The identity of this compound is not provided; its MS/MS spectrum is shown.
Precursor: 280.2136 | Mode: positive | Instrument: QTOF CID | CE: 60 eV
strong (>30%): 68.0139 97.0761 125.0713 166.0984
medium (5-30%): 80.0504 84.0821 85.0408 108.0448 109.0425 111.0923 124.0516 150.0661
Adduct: [M+H]+
Formula: C14H25N5O
Smiles: O(C)c1cc(NCC(C)N2CCN(CC)CC2)ncn1
